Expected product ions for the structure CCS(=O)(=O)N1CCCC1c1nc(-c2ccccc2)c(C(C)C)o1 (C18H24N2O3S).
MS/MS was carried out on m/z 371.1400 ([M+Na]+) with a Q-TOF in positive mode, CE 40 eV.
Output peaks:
82.075 6
195.069 4
250.096 42
250.106 100 C14H15N2NaO+
256.117 4
277.128 41
371.136 16
Ion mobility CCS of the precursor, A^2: 188.1
